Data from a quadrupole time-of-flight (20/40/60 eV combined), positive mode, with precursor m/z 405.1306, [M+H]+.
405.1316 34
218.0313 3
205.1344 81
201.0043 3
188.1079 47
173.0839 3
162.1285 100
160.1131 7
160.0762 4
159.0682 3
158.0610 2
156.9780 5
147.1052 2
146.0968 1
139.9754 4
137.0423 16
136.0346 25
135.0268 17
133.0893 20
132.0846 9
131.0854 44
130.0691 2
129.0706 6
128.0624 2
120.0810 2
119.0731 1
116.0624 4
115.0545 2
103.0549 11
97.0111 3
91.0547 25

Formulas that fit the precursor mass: C12H23ClF6N4S (-0.7 ppm), C13H21F4N4O4P (-0.8 ppm), C20H24N2O3S2 (+1.2 ppm), C14H24ClF3N4O2S (-6.8 ppm), C12H18ClF5N8 (-7.4 ppm); 184 CHNOPSFCl formulas within 10 ppm
Neutral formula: C20H24N2O3S2
2D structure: CC1CC(NC(=O)N(C)CC2(c3ccccc3)CC2)c2ccsc2S1(=O)=O
